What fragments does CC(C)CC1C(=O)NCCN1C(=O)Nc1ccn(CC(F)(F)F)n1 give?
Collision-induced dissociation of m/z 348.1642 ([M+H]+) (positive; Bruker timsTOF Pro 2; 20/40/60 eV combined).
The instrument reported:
strong (>30%): 320.1700 [C13H21F3N5O+] 129.1392 [C7H17N2+] 235.0812 [C8H10F3N4O+] 348.1655 [C14H21F3N5O2+]
medium (5-30%): 192.0389 [C6H5F3N3O+] 86.0968 [C5H12N+] 127.0510 [C5H7N2O2+] 157.1341 [C8H17N2O+] 183.1136 [C9H15N2O2+] 155.1185 [C8H15N2O+] 112.1127 [C7H14N+] 99.0559 [C4H7N2O+]
CCS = 179.3
